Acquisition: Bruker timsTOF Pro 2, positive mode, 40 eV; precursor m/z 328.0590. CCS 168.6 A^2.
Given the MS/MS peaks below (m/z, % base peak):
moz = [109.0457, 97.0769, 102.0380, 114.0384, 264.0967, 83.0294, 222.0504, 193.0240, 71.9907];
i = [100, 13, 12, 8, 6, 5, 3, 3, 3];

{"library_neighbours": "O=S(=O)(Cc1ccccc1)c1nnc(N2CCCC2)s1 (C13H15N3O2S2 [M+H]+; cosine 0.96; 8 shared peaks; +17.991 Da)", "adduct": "[M+H]+", "neutral_mass": "327.0511", "formula": "C13H14FN3O2S2", "smiles": "c1cc(F)cc(CS(=O)(=O)c2nnc(N3CCCC3)s2)c1"}
